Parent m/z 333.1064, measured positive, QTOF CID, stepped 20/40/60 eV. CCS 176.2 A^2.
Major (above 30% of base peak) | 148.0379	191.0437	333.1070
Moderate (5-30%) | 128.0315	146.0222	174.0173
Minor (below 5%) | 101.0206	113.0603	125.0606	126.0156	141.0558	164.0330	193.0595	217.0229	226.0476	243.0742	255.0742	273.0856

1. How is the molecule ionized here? [M+H]+
2. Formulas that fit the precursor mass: C14H15F3N2O4 (+2.2 ppm), C12H20F3O5P (-2.8 ppm), C8H18ClFN6O5 (-6.0 ppm); 78 CHNOPSFCl formulas within 10 ppm
3. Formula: C14H15F3N2O4
4. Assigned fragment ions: 191.0437 C7H6F3N2O+; 148.0379 C6H5F3N+; 146.0222 C6H3F3N+
5. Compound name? 2-{4-[5-(trifluoromethyl)pyridine-3-amido]oxan-4-yl}acetic acid
6. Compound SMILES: O=C(O)CC1(NC(=O)c2cncc(C(F)(F)F)c2)CCOCC1
